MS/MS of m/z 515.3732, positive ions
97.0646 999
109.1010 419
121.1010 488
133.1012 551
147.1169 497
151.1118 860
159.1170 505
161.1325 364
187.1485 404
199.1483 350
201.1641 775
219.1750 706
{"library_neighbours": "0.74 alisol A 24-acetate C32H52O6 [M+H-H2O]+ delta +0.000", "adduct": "[M+H]+", "candidate_formulas": "C32H50O5 (+0.2 ppm), C26H43FN10 (+0.6 ppm), C30H55FOS2 (-3.7 ppm); 36 CHNOPSFCl formulas within 5 ppm", "formula": "C32H50O5", "fragments": "219.1750 C15H23O+, 201.1641 C15H21+, 151.1118 C10H15O+, 133.1012 C10H13+, 97.0646 C6H9O+", "class": "Lipids and lipid-like molecules > Prenol lipids > Triterpenoids", "smiles": "CC12CCC3C(C)(C)C(=O)CCC3(C)C1C(O)CC1=C(C(C)CC(OC(C)=O)C3OC3(C)C)CCC12C", "name": "Alisol B 23-acetate", "main_genus": "Alisma", "instrument": "Orbitrap ID-X", "collision_energy": "30% (normalized)"}
